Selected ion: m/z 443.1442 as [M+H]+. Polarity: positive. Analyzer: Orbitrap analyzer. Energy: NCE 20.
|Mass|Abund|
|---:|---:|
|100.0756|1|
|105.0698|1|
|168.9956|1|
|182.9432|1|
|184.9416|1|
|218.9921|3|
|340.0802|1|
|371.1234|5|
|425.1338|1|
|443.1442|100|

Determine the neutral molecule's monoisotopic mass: 442.1374
Precursor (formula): C20H25F2N2O5S+
Label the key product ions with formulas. 371.1234 C17H21F2N2O3S+, 218.9921 C8H5F2O3S+
Assign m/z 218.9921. C8H5F2O3S+
Neutral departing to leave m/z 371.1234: C3H4O2
Based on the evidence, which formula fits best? C20H24F2N2O5S
Rings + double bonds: 9
What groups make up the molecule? amide, lactam, sulfone, benzene ring, piperidine, morpholine, pyrrolidine
Proposed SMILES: CC1OC2(CC3CCC(C2)N3C(=O)c2ccccc2S(=O)(=O)C(F)F)CN(C)C1=O
